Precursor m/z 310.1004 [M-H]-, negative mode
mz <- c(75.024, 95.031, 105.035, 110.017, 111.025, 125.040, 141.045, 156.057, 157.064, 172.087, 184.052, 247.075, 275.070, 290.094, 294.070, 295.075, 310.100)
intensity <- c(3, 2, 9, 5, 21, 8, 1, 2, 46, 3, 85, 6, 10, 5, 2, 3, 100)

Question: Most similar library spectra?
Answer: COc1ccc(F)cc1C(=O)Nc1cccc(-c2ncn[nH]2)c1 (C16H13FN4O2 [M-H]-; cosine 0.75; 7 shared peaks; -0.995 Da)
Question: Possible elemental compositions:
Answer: C10H14FN9S (0.0 ppm), C17H14FN3O2 (+2.2 ppm), C9H18FN5O4S (+4.3 ppm), C13H23Cl2NO3 (+7.0 ppm), C12H12F3N7 (-9.5 ppm); 39 CHNOPSFCl formulas within 10 ppm
Question: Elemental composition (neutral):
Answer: C17H14FN3O2
Question: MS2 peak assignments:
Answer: 275.070 C16H9N3O2-; 184.052 C10H6N3O-; 111.025 C6H4FO-
Question: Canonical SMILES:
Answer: COc1ccc(C(=O)Nc2ccc(-c3ncc[nH]3)cc2)c(F)c1
Question: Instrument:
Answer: Bruker timsTOF Pro 2
Question: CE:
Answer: 20/40/60 eV combined
Question: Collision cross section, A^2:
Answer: 178.3
